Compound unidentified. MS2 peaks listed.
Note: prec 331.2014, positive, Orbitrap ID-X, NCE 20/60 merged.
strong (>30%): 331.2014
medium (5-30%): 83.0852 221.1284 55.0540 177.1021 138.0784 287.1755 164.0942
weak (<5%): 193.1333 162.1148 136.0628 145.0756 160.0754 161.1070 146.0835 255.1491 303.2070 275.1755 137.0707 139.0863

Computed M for [M+H]+: 331.2014 - 1.0073 = 330.1941
My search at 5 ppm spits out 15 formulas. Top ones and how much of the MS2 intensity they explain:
C9H24F2N8O3 +0.5 ppm, 88%
C19H26N2O3 -0.7 ppm, 100%
C13H27N6O2P +2.5 ppm, 93%
C12H26N8OS -2.7 ppm, 93%
Chosen: C19H26N2O3. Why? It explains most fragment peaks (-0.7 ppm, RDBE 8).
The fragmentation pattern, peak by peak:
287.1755 C17H23N2O2+, loss of C2H4O
221.1284 C12H17N2O2+, loss of C7H10O
193.1333 C11H17N2O+, loss of C8H10O2
177.1021 C10H13N2O+, loss of C9H14O2
164.0942 C9H12N2O+, loss of C10H15O2
162.1148 C10H14N2+, loss of C9H13O3
138.0784 C7H10N2O+, loss of C12H17O2
83.0852 C6H11+, loss of C13H16N2O3
55.0540 C4H7+, loss of C15H20N2O3
Each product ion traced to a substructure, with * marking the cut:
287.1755 *CCCN(*)c1ccc(NC(=O)C2CCCCC2)cc1OC
221.1284 *Nc1ccc(N2CCCCC2=O)c(OC)c1
83.0852 *C1CCCCC1
Conclusion: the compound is COc1cc(NC(=O)C2CCCCC2)ccc1N1CCCCC1=O, formula C19H26N2O3.
